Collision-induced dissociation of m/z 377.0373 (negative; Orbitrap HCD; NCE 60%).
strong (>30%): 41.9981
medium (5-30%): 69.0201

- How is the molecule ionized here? [M-H]-
- What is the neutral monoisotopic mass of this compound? 378.0440
- Formula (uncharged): C14H15BrN6O2
- Annotated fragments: 69.0201 CHN4-
- Which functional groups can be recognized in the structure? benzene ring, aryl bromide
- Structure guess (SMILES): CC(C)C(Oc1ccc(Br)cc1)c1noc(Cn2cnnn2)n1
